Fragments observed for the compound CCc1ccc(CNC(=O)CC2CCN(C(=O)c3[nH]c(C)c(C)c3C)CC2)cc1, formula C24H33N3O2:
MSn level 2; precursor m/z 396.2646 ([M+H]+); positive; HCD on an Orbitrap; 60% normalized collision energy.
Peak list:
(82.0648,44) (C5H8N+)
(83.0488,7) (C5H7O+)
(91.0539,5) (C7H7+)
(108.0805,3) (C7H10N+)
(119.0852,72) (C9H11+)
(126.0909,100) (C7H12NO+)
(136.0753,30) (C8H10NO+)
